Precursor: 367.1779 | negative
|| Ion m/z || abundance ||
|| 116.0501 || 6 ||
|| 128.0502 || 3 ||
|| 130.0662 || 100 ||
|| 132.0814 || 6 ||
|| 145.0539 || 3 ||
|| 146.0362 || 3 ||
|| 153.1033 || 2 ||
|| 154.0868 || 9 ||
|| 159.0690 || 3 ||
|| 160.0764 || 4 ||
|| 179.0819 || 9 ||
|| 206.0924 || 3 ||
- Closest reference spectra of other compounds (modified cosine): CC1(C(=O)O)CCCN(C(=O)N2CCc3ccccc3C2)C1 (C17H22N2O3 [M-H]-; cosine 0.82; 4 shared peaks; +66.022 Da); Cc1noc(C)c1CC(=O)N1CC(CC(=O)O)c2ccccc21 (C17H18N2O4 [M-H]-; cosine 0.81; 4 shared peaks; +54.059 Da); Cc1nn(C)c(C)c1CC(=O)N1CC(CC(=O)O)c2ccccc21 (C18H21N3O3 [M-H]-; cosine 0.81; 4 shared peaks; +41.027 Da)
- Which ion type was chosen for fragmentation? [M-H]-
- Formula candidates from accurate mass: C20H24N4O3 (+0.9 ppm), C13H30ClN6O2P (-1.3 ppm), C16H20N10O (+8.2 ppm), C17H25F5N2O (-9.6 ppm); 58 CHNOPSFCl formulas within 10 ppm
- Based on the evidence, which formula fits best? C20H24N4O3
- Which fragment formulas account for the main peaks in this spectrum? 206.0924 C10H12N3O2-, 179.0819 C9H11N2O2-, 116.0501 C8H6N-
- Annotated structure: CCc1ccccc1-n1cc(O)c(C(=O)N2CC3CCCC3C2C(N)=O)n1
- Instrument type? Bruker timsTOF Pro 2
- CE: 60 eV
- CCS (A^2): 191.0
